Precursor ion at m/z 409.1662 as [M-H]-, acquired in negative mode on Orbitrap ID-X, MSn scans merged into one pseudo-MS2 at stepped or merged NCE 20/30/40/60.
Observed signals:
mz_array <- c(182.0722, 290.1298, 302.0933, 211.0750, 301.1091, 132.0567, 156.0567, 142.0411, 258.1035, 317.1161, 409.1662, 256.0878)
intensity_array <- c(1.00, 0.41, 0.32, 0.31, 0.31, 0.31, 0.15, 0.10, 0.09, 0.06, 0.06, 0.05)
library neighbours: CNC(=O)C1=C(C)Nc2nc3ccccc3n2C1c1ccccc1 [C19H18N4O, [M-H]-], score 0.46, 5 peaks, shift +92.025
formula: C25H22N4O2
rdbe: 17
groups: amide, methoxy, benzene ring, imidazole
smiles: COc1ccccc1C1C(C(=O)Nc2ccccc2)=C(C)Nc2nc3ccccc3n21
